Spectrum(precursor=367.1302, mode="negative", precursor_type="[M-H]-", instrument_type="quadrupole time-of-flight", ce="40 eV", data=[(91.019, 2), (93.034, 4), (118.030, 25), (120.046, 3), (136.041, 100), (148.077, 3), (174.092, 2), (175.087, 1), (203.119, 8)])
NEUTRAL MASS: 368.1372
PRECURSOR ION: C20H19N2O5-
FRAGMENTS: 148.077 C9H10NO-; 136.041 C7H6NO2-; 120.046 C7H6NO-; 118.030 C7H4NO-; 93.034 C6H5O-
FORMULA: C20H20N2O5
RDBE: 12
GROUPS: carboxylic acid, amide, benzene ring
SMILES: c1(C(N)=O)ccccc1OCc1cccc(C(=O)N(CC(=O)O)C2CC2)c1
